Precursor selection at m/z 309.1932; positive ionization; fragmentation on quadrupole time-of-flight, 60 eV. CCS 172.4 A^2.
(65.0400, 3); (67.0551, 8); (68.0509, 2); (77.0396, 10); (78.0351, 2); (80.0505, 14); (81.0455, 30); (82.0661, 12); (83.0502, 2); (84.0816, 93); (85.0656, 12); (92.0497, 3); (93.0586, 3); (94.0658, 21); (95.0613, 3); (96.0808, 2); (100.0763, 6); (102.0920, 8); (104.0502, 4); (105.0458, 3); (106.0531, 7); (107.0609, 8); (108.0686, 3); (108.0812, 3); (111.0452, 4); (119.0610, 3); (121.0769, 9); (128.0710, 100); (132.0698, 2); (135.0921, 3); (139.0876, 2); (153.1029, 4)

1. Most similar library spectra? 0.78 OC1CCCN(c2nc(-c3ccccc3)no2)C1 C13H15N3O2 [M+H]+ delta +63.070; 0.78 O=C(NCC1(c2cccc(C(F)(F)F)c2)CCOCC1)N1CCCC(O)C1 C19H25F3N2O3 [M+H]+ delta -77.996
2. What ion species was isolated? [M+H]+
3. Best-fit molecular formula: C15H24N4O3
4. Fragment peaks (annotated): 128.0710 C6H10NO2+; 94.0658 C6H8N+; 85.0656 C5H9O+; 84.0816 C5H10N+; 82.0661 C5H8N+; 81.0455 C4H5N2+; 80.0505 C5H6N+; 77.0396 C6H5+
5. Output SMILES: O=C(NCC1CCCOC1c1cn[nH]c1)N1CCCC1CO
